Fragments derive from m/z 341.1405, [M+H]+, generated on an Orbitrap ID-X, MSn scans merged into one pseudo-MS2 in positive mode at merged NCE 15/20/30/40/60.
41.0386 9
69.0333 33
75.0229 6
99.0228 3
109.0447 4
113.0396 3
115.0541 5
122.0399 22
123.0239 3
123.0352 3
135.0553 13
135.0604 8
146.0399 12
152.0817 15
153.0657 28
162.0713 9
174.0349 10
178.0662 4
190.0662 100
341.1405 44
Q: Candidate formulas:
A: C18H25FOS2 (+0.4 ppm), C18H17FN4O2 (-1.0 ppm), C13H18ClFN8 (+1.5 ppm); 31 CHNOPSFCl formulas within 5 ppm
Q: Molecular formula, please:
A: C18H17FN4O2
Q: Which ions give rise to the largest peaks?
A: 190.0662 C11H9FNO+, 174.0349 C10H5FNO+, 162.0713 C10H9FN+, 152.0817 C7H10N3O+, 146.0399 C9H5FN+, 135.0553 C7H7N2O+, 75.0229 C6H3+, 41.0386 C3H5+
Q: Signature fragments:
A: 109.0447 = fluorobenzyl
Q: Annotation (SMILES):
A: O=C(NCCc1coc(-c2ccc(F)cc2)n1)c1n[nH]c2c1CCC2
